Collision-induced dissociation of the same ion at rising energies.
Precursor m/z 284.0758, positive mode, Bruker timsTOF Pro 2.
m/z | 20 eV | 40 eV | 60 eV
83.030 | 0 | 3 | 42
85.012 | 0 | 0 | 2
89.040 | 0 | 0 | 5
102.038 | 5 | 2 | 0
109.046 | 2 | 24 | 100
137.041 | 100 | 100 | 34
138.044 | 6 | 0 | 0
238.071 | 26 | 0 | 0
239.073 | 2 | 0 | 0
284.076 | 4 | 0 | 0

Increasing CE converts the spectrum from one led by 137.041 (C8H6FO+) to one led by 109.046 (C7H6F+).
{"adduct": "[M+H]+", "fragments": "238.071 C12H13FNOS+; 137.041 C8H6FO+; 109.046 C7H6F+", "formula": "C13H14FNO3S", "smiles": "Cc1ccc(F)c(C(=O)NC2(C(=O)O)CCSC2)c1", "name": "3-(2-fluoro-5-methylbenzamido)thiolane-3-carboxylic acid"}
